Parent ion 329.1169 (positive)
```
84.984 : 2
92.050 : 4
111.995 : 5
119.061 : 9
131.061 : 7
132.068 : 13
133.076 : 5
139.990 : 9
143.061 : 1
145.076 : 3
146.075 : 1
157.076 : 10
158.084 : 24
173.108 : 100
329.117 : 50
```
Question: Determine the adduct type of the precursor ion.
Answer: [M+H]+
Question: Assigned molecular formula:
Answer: C17H17ClN4O
Question: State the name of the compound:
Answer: N-[(1S)-1-(1H-1,3-benzodiazol-2-yl)-2-methylpropyl]-3-chloropyridine-4-carboxamide
Question: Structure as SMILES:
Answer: c1(C(NC(=O)c2ccncc2Cl)C(C)C)nc2ccccc2[nH]1
Question: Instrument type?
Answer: Bruker timsTOF Pro 2
Question: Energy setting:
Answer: stepped 20/40/60 eV
Question: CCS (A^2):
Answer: 179.1
